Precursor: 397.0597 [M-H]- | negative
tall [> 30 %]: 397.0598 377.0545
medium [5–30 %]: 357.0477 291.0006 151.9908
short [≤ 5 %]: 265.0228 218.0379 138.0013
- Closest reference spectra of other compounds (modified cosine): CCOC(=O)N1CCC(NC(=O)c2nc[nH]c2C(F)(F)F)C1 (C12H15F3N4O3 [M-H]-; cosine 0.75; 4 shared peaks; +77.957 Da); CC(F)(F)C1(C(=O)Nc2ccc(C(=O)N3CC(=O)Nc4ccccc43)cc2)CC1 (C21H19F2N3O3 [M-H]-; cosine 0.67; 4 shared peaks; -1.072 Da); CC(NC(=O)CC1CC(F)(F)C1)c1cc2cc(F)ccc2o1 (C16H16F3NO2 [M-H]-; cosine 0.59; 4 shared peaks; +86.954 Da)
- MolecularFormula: C18H17ClF2N2O2S
- Annotate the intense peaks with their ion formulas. 377.0545 C18H15ClFN2O2S-, 357.0477 C18H14ClN2O2S-, 291.0006 C13H8ClN2O2S-, 151.9908 C7H3ClNO-
- Determine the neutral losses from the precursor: FH (hydrogen fluoride) to 377.0545
- Compound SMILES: CC(F)(F)C1(C(=O)Nc2ccc(Cl)c(C(=O)NCc3cccs3)c2)CC1
- Instrument: Bruker timsTOF Pro 2
- Which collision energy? 20/40/60 eV combined
- CCS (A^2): 195.7
